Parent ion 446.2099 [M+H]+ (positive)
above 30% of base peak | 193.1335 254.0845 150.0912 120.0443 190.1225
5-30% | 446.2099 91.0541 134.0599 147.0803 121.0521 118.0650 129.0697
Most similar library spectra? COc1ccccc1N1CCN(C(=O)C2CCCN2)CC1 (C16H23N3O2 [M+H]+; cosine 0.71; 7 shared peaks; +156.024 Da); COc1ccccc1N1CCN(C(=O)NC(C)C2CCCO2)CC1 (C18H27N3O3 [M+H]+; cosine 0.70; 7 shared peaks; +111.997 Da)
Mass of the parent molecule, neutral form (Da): 445.2035
What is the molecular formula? C23H31N3O4S
Which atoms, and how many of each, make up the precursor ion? C23H32N3O4S+
What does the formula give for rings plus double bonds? 10
Functional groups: amide; methoxy; aniline nitrogen; sulfonamide; benzene ring; piperazine
Identify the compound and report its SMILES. COc1ccccc1N1CCN(S(=O)(=O)CCNC(=O)CCCc2ccccc2)CC1
Instrument: Orbitrap ID-X, MSn scans merged into one pseudo-MS2
CE: merged NCE 20/30/40/60
